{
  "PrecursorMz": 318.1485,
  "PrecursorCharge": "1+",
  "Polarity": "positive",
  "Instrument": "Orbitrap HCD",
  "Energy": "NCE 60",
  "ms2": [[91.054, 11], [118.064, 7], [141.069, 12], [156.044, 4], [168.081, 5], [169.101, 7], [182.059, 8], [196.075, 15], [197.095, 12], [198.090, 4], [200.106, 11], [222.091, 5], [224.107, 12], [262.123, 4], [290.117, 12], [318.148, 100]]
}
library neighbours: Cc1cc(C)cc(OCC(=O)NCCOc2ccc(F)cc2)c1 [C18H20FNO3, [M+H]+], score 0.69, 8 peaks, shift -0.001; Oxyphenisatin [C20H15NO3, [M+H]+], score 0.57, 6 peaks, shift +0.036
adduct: [M+H]+
formula: C21H19NO2
fragments: 290.117 C19H16NO2+; 224.107 C15H14NO+; 200.106 C13H14NO+; 196.075 C13H10NO+; 182.059 C12H8NO+
smiles: O=c1c(-c2ccccc2)c(O)c2c(n1-c1ccccc1)CCCC2
